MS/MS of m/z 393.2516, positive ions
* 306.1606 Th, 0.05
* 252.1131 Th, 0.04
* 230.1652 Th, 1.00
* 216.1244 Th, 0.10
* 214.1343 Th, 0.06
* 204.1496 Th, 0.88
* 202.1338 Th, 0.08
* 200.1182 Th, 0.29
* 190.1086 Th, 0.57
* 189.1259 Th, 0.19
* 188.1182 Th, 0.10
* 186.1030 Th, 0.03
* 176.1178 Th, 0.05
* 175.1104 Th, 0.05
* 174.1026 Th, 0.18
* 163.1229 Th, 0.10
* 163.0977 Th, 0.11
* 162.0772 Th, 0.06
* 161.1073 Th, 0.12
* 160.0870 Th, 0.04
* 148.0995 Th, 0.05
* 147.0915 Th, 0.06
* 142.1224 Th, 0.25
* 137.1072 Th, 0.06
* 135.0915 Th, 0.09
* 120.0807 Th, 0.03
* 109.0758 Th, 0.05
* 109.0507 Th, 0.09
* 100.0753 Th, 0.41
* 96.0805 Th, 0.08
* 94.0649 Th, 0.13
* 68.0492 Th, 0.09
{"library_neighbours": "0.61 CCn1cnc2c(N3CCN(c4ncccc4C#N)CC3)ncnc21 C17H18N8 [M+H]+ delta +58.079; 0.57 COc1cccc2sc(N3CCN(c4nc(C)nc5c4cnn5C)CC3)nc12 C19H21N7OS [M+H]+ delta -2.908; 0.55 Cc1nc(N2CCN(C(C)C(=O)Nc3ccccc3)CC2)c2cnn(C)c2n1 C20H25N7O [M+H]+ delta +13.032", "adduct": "[M+H]+", "formula": "C21H28N8", "smiles": "c12ncnn1c(N1CCN(c3nc(C4CC4)nc(C)c3CC)CC1)c(C)c(C)n2", "instrument": "Orbitrap ID-X", "collision_energy": "NCE 60"}
